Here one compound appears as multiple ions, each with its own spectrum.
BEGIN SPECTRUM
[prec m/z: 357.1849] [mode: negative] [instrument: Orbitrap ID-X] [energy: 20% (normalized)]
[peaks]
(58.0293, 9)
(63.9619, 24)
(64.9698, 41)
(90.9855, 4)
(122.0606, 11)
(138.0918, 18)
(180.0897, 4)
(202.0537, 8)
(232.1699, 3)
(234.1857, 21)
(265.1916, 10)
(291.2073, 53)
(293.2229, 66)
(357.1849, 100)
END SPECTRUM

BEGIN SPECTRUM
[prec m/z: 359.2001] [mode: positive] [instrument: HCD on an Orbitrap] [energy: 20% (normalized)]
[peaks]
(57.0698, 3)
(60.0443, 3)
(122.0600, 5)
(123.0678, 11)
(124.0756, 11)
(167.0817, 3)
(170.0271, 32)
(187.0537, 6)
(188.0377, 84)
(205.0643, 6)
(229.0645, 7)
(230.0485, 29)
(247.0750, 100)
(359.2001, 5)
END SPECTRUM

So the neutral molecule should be 358.1922 from 357.1849 as [M-H]-, 358.1928 from 359.2001 as [M+H]+.
Formula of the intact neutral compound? C17H30N2O4S. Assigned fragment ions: from the [M-H]- precursor, 293.2229 C17H29N2O2-, 291.2073 C17H27N2O2-, 234.1857 C15H24NO-, 64.9698 HO2S-, 63.9619 O2S-. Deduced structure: CC(=O)N1CC2(C1)C(C(=O)NC(C)(C)CC(C)(C)C)CCS2(=O)=O.
